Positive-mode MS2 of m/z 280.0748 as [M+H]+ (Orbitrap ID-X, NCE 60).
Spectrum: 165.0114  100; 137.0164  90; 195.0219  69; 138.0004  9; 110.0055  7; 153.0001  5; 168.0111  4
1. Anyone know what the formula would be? C12H13N3O3S
2. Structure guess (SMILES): CC(C)NC(=O)Nc1nc2cc3c(cc2s1)OCO3
